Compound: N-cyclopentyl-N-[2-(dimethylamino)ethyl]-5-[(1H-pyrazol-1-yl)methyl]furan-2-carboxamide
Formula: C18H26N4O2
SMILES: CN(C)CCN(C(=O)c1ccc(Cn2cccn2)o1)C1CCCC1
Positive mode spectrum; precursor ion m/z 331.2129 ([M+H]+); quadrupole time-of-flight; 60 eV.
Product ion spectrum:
79.0177,22 C5H3O+;81.0335,18 C5H5O+;94.0653,13 C6H8N+;95.0492,14 C6H7O+;120.0446,15;122.0239,22;122.0602,24 C7H8NO+;150.0555,100
